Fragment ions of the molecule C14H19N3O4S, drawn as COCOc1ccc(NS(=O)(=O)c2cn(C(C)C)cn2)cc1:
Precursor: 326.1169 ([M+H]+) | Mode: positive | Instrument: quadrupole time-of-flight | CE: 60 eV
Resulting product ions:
s, over 30%: 108.0447
m, 5 to 30%: 123.0687, 80.0496
